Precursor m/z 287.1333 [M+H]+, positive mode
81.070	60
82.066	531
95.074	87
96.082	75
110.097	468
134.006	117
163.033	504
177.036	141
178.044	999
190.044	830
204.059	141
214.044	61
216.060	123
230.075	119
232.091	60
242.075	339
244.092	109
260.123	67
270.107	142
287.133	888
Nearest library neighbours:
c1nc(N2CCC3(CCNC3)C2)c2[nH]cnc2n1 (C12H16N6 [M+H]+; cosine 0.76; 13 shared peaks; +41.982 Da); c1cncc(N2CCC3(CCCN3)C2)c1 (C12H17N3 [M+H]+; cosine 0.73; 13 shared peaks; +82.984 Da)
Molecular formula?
C15H18N4S
Which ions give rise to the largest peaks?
190.044 C9H8N3S+; 178.044 C8H8N3S+; 163.033 C8H7N2S+; 110.097 C7H12N+; 82.066 C5H8N+
Elucidated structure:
c1csc(-c2cc(NC3CN4CCC3CC4)ncn2)c1
Give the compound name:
N-[6-(thiophen-2-yl)pyrimidin-4-yl]-1-azabicyclo[2.2.2]octan-3-amine
Instrument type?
Bruker timsTOF Pro 2
Which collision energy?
40 eV
CCS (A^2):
168.3
